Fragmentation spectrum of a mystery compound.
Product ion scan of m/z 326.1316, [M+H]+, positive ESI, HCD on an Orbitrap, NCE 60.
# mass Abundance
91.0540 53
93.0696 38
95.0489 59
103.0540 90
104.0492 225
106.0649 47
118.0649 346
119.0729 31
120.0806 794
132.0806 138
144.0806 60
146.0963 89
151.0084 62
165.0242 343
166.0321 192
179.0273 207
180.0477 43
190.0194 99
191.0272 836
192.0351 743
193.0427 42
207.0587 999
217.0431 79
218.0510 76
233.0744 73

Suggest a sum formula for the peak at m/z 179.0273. C8H7N2OS+
Determine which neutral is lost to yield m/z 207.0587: C8H9N
What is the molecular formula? C18H19N3OS
How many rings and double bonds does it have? 11
Compound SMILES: COc1cccc2sc(N3CCN(c4ccccc4)CC3)nc12
